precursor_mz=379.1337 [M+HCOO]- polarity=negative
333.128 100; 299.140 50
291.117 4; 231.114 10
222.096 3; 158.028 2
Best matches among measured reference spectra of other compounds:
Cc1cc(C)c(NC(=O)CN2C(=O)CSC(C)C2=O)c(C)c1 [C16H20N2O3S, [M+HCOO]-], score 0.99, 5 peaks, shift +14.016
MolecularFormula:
C17H22N2O3S
Calculated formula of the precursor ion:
C18H23N2O5S-
Which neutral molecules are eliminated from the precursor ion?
CH2O2 (formic acid from the adduct) to 333.128
Suggested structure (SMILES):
S1CC(=O)N(CC(=O)Nc2ccc(CCCC)cc2)C(=O)C1C
MS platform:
Orbitrap ID-X
Collision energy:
NCE 20%
